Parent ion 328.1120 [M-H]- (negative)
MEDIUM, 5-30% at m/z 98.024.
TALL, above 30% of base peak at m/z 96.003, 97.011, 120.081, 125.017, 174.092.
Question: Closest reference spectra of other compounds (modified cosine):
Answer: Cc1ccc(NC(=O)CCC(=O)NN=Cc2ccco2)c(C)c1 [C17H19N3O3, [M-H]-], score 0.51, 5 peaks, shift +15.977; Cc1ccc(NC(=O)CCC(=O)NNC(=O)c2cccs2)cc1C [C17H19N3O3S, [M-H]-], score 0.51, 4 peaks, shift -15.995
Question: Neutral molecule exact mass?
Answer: 329.1198
Question: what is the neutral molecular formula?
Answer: C17H19N3O2S
Question: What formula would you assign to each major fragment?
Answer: 174.092 C11H12NO-; 125.017 C5H5N2S-; 120.081 C8H10N-
Question: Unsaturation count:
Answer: 10
Question: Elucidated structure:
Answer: Cc1ccc(NC(=O)CCC(=O)NN=Cc2cccs2)cc1C
Question: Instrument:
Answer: Orbitrap ID-X
Question: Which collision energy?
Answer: 60% (normalized)
